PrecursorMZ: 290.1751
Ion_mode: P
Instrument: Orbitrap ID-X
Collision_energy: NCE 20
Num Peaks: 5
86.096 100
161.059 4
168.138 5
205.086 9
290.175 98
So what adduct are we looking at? [M+H]+. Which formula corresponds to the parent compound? C17H23NO3. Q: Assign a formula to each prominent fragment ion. 205.086 C12H13O3+; 168.138 C10H18NO+; 161.059 C10H9O2+; 86.096 C5H12N+. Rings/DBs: 7. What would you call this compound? Tetrahydropiperine. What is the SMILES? O=C(CCCCc1ccc2c(c1)OCO2)N1CCCCC1.
